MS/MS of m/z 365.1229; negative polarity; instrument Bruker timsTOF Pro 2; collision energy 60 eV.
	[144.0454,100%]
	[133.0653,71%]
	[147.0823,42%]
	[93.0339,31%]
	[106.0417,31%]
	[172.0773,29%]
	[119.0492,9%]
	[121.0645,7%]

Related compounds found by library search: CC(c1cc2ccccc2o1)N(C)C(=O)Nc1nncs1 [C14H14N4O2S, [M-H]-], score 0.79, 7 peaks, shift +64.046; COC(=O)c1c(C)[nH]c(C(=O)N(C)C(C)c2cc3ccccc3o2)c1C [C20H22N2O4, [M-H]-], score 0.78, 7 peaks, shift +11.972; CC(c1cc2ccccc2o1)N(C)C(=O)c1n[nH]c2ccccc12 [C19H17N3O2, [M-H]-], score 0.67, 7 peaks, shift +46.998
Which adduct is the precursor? [M-H]-
Which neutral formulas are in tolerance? C17H17F3N4O2 (-0.5 ppm), C17H25F3OS2 (+0.8 ppm), C19H21ClF2N2O (-2.4 ppm), C13H24Cl2N6O2 (-9.8 ppm); 103 CHNOPSFCl formulas within 10 ppm
What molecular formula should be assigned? C17H17F3N4O2
Which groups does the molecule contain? urea, benzene ring, furan, pyrazole, trifluoromethyl
Structure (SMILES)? CC(c1cc2ccccc2o1)N(C)C(=O)Nc1cnn(CC(F)(F)F)c1
